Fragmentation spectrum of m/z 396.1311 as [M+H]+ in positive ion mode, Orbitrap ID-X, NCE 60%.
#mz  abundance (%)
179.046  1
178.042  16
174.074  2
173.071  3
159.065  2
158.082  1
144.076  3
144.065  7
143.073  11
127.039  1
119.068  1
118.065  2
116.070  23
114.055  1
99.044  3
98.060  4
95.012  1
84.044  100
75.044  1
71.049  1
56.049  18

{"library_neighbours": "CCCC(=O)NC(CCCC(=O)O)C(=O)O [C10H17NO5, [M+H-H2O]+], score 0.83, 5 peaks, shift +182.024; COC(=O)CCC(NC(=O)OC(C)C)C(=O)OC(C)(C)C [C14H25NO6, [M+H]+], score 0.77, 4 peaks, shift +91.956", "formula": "C18H22ClN3O5", "fragments": "178.042 C10H9ClN+; 143.073 C10H9N+; 116.070 C5H10NO2+; 84.044 C4H6NO+; 56.049 C3H6N+", "groups": "ester, methoxy, urea, benzene ring, indole, aryl chloride", "smiles": "C(=O)(CCC(NC(=O)NCCc1c[nH]c2ccc(Cl)cc12)C(=O)OC)OC"}
